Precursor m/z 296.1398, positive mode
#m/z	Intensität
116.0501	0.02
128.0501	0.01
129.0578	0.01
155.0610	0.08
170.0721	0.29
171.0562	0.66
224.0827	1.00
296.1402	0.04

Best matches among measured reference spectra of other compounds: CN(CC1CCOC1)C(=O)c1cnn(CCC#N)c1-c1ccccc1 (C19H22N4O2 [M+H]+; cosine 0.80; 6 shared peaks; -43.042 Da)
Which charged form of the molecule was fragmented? [M+H]+
Molecular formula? C17H17N3O2
Annotated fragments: 224.0827 C13H10N3O+; 170.0721 C10H8N3+
Proposed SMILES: c1ccnc2ccc(-c3noc(C4CC(OCC)C4)n3)cc12
Instrument: Bruker timsTOF Pro 2
Which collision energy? 40 eV
CCS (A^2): 179.9
